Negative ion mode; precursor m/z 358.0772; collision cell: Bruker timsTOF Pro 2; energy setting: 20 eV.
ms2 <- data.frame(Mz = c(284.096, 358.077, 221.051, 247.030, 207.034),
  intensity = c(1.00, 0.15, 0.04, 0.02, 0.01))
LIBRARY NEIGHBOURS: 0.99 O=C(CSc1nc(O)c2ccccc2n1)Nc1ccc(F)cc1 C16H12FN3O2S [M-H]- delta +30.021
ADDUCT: [M-H]-
NEUTRAL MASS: 359.0852
FORMULA: C16H14FN5O2S
FRAGMENTS: 221.051 C9H9N4OS-
SMILES: Cc1nc2nc(SCC(=O)Nc3ccc(F)cc3)[nH]c(=O)c2nc1C
